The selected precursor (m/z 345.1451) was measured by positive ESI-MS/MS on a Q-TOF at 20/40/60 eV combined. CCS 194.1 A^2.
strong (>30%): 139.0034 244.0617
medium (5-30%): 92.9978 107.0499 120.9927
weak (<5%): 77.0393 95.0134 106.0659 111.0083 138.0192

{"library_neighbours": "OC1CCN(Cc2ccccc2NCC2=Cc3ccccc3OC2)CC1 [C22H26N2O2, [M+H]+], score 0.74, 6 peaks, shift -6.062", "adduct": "[M+H]+", "formula": "C18H20N2O5", "fragments": "244.0617 C13H10NO4+, 139.0034 C6H3O4+, 120.9927 C6HO3+, 92.9978 C5HO2+", "smiles": "c1cc(NC(=O)c2cc(C(=O)O)co2)ccc1CN(C(C)=O)C(C)C"}
